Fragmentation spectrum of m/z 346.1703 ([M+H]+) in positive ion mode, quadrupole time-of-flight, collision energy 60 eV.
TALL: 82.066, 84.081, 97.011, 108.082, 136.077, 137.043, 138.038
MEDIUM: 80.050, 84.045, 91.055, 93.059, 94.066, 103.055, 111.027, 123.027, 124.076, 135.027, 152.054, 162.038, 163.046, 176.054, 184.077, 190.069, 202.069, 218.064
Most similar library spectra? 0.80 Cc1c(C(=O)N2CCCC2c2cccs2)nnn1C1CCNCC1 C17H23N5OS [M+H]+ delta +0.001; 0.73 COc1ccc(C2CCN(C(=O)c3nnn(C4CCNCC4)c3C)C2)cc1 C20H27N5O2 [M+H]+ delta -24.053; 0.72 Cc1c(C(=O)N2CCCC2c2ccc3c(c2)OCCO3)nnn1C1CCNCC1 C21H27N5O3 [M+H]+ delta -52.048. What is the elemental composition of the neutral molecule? C17H23N5OS. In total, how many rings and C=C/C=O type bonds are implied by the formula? 9. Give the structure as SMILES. C1(c2ccsc2)CCCN1C(=O)c1nnn(C2CCNCC2)c1C.
